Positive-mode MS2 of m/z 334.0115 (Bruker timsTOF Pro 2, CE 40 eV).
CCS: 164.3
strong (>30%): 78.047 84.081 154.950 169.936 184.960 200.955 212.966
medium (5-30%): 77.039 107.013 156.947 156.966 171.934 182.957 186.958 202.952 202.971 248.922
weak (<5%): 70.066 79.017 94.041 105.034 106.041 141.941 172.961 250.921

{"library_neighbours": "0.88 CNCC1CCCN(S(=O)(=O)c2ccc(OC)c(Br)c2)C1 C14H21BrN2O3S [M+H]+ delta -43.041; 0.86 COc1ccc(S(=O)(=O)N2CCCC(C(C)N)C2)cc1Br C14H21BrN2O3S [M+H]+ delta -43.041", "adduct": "[M+H]+", "neutral_mass": "333.0034", "formula": "C12H16BrNO3S", "smiles": "COc1cc(S(=O)(=O)N2CCCCC2)ccc1Br"}
